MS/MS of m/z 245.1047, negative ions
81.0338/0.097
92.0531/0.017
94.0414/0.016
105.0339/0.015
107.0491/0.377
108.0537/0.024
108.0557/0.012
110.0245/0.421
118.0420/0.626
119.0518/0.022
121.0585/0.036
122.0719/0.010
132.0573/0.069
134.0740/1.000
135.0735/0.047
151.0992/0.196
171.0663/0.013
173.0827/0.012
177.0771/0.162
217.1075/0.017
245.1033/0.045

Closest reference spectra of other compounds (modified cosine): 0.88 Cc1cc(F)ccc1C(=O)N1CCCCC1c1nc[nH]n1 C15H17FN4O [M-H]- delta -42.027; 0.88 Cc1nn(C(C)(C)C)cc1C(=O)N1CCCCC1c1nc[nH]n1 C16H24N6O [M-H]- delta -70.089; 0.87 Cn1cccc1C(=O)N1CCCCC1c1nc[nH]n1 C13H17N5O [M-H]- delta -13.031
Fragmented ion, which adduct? [M-H]-
Top-ranked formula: C12H14N4O2
Parent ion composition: C12H13N4O2-
Annotated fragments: 177.0771 C8H9N4O-; 151.0992 C7H11N4-; 134.0740 C7H8N3-; 132.0573 C7H6N3-; 118.0420 C6H4N3-; 110.0245 C5H4NO2-; 81.0338 C5H5O-
Which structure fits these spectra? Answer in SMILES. O=C(c1ccoc1)N1CCCCC1c1nc[nH]n1
Can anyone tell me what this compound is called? 1-(furan-3-carbonyl)-2-(1H-1,2,4-triazol-3-yl)piperidine
Instrument: Bruker timsTOF Pro 2
CE: 40 eV
CCS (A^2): 155.6
